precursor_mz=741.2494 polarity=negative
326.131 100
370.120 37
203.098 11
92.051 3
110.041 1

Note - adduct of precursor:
[2M-H]-
Determine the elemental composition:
C19H18FN3O4
Precursor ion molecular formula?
C38H35F2N6O8-
Fragment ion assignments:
326.131 C18H17FN3O2-, 203.098 C12H12FN2-
Any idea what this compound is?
5-({[1-(4-fluorophenyl)-5-(propan-2-yl)-1H-pyrazol-4-yl]formamido}methyl)furan-2-carboxylic acid
In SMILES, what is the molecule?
n1(-c2ccc(F)cc2)ncc(C(=O)NCc2ccc(C(=O)O)o2)c1C(C)C
Which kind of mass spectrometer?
Bruker timsTOF Pro 2
Which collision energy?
40 eV
CCS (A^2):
259.9
